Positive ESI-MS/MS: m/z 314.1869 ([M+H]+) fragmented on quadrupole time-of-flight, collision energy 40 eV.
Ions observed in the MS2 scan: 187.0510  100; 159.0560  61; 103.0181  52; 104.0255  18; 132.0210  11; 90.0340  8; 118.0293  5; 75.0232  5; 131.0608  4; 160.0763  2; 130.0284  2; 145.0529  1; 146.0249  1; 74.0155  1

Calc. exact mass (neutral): 313.1790
Which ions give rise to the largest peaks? 187.0510 C10H7N2O2+, 159.0560 C9H7N2O+, 131.0608 C8H7N2+, 103.0181 C7H3O+, 90.0340 C6H4N+, 75.0232 C6H3+
For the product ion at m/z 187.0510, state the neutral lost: C8H17N
Write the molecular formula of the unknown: C18H23N3O2
Double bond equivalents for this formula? 9
Predicted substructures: amide, benzene ring
Proposed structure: c1cc(C(=O)N(C2CC2)C(C)C(C)C)ccc1-c1nc(C)no1
